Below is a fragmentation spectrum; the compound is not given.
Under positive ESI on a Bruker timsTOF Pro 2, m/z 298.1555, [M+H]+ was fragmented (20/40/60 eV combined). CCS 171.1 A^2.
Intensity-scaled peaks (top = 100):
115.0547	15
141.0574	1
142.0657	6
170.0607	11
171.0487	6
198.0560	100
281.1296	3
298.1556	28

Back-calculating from [M+H]+, 298.1555 - 1.0073 yields a neutral mass of 297.1482 Da.
Even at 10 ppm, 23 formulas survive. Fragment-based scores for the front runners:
C10H19N9S -0.6 ppm, 87%
C8H21FN7O2P +1.3 ppm, 95%
C17H19N3O2 +1.7 ppm, 95%
Candidate C17H19N3O2 preferred (+1.7 ppm, RDBE 10); candidates such as C8H21FN7O2P achieve the same coverage only with more heteroatom kinds.
Fragments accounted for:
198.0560 C12H8NO2+, loss of C5H12N2
170.0607 C11H8NO+, loss of C6H12N2O
142.0657 C10H8N+, loss of C7H12N2O2
Assign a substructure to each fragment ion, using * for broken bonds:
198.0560 *C(=O)c1ccccc1Oc1cccnc1
170.0607 *c1ccccc1Oc1cccnc1
Candidate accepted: NC1CCN(C(=O)c2ccccc2Oc2cccnc2)CC1, C17H19N3O2.
